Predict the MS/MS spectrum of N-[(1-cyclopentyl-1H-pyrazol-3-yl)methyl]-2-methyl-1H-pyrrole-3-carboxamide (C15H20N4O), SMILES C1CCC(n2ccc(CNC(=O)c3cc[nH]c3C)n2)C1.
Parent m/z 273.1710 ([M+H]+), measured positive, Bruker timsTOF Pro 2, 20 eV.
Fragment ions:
108.045 100 C6H6NO+
149.108 45 C9H13N2+
273.171 16 C15H21N4O+
166.135 11 C9H16N3+
230.166 10
188.083 8 C10H10N3O+
81.046 2 C4H5N2+
Collision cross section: 164.8
